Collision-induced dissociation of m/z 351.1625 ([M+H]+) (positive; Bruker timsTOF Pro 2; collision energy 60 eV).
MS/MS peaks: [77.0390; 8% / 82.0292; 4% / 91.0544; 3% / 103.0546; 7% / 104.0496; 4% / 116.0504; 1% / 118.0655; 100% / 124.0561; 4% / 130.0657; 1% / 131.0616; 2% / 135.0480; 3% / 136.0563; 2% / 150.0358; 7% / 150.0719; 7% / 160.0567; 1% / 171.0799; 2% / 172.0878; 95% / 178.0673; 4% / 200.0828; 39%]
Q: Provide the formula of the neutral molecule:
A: C20H19FN4O
Q: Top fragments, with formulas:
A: 200.0828 C11H10N3O+; 150.0719 C9H9FN+; 118.0655 C8H8N+; 103.0546 C8H7+; 77.0390 C6H5+
Q: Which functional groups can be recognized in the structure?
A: amide; benzene ring; aryl fluoride
Q: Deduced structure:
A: Cn1c(CC(=O)N2CCCc3cccc(F)c32)nnc1-c1ccccc1
Q: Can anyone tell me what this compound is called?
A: 1-(8-fluoro-1,2,3,4-tetrahydroquinolin-1-yl)-2-(4-methyl-5-phenyl-4H-1,2,4-triazol-3-yl)ethan-1-one
